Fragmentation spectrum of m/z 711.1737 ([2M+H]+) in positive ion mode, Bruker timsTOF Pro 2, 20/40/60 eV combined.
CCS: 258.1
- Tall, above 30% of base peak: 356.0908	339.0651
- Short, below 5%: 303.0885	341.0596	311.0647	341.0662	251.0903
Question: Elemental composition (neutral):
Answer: C17H14ClN5O2
